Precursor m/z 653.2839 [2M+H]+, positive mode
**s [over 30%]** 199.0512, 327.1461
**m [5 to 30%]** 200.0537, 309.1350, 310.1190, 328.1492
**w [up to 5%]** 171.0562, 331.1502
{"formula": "C17H18N4O3", "smiles": "CC1NC(=O)CCC1NC(=O)c1cccc(Oc2cnccn2)c1", "instrument": "Bruker timsTOF Pro 2", "collision_energy": "stepped 20/40/60 eV", "ccs": "239.1"}
